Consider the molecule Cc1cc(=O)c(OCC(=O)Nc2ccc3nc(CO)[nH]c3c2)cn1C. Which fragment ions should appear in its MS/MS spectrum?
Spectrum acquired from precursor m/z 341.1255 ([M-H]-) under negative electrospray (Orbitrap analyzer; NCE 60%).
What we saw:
**ABUNDANT** 131.0481 [C7H5N3-] / 161.0585 [C8H7N3O-]
**LESS ABUNDANT** 41.9980 [CNO-] / 132.0559 [C7H6N3-] / 137.0474 / 158.0351 [C8H4N3O-]
**LOW ABUNDANCE** 160.0508 [C8H6N3O-] / 172.0509 [C9H6N3O-]
